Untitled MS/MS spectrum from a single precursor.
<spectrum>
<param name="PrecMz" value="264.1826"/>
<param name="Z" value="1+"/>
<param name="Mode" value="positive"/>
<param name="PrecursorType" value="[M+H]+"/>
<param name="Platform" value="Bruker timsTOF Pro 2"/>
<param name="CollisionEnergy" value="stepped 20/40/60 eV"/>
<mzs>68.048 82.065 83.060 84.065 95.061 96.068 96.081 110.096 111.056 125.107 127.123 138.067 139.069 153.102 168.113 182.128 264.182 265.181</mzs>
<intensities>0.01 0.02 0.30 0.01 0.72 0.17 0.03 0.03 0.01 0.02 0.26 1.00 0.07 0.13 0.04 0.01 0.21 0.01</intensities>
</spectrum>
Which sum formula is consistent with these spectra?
C13H21N5O
Structure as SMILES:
N1(C(=O)NCc2cncn2C)CCC2CN(C)CC21
Identify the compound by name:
5-methyl-N-[(1-methyl-1H-imidazol-5-yl)methyl]-octahydropyrrolo[3,4-b]pyrrole-1-carboxamide
